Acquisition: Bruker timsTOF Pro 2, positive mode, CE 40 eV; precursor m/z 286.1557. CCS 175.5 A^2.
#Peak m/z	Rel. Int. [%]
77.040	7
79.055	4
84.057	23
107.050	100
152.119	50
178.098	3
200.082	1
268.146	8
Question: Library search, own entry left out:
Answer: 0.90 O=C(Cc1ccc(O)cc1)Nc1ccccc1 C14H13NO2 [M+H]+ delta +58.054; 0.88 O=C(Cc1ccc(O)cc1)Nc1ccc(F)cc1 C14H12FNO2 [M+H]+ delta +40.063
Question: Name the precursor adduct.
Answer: [M+H]+
Question: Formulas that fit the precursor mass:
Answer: C13H20FN3O3 (-1.6 ppm), C16H19N3O2 (+2.4 ppm), C12H25ClFNO3 (-8.0 ppm); 20 CHNOPSFCl formulas within 10 ppm
Question: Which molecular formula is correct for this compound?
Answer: C16H19N3O2
Question: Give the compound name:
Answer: N-(5-cyclopentyl-1H-pyrazol-3-yl)-2-(3-hydroxyphenyl)acetamide
Question: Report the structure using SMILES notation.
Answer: C(C(=O)Nc1cc(C2CCCC2)[nH]n1)c1cccc(O)c1
